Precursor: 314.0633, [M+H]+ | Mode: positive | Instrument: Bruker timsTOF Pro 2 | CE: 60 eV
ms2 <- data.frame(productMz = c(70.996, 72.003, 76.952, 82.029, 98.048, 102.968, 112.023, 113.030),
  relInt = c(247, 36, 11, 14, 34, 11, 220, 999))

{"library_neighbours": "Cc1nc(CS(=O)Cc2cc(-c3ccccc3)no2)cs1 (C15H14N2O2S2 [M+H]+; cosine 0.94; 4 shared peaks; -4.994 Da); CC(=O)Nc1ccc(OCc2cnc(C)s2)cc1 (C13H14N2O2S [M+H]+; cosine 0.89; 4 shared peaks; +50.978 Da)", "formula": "C12H15N3O3S2", "fragments": "113.030 C5H7NS+; 112.023 C5H6NS+; 70.996 C3H3S+", "smiles": "Cc1cc(NC(=O)C(C)S(=O)Cc2csc(C)n2)on1", "name": "N-(3-methyl-1,2-oxazol-5-yl)-2-[(2-methyl-1,3-thiazol-4-yl)methanesulfinyl]propanamide"}
